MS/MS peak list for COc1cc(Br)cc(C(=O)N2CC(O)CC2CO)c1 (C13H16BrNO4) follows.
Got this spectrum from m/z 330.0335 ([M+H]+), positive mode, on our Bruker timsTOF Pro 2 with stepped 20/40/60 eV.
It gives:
77.040:2[C6H5+] 78.047:14[C6H6+] 82.066:2[C5H8N+] 100.076:22[C5H10NO+] 154.950:20[C6H4Br+] 169.937:40[C6H3BrO+] 184.961:41[C7H6BrO+] 212.955:100[C8H6BrO2+] 312.023:25[C13H15BrNO3+] 330.033:66[C13H17BrNO4+]
Collision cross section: 168.8
